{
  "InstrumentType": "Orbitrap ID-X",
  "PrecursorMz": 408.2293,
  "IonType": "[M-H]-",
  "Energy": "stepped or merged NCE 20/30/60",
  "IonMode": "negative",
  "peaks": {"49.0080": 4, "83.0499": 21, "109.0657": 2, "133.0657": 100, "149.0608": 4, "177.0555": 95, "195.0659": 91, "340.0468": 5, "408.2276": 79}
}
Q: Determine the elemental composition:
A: C24H31N3O3
Q: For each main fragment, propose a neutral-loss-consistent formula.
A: 177.0555 C10H9O3-, 133.0657 C9H9O-, 83.0499 C5H7O-
Q: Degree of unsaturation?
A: 11
Q: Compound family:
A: Benzene and substituted derivatives / Benzoic acids and derivatives
Q: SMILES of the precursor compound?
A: CC(C)c1cc(C(=O)N2Cc3ccc(CN4CCN(C)CC4)cc3C2)c(O)cc1O
Q: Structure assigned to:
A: Onalespib
